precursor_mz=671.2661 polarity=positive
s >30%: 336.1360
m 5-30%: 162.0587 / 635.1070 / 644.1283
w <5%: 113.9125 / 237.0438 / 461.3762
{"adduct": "[2M+H]+", "neutral_mass": "335.1304", "formula": "C16H21N3O3S", "precursor_ion": "C32H43N6O6S2+", "smiles": "CC1CS(=O)(=O)CCN1Cc1nc(CCc2ccccc2)no1", "name": "3-methyl-4-{[3-(2-phenylethyl)-1,2,4-oxadiazol-5-yl]methyl}-1lambda6-thiomorpholine-1,1-dione", "instrument": "Bruker timsTOF Pro 2", "collision_energy": "20/40/60 eV combined", "ccs": "230.8"}
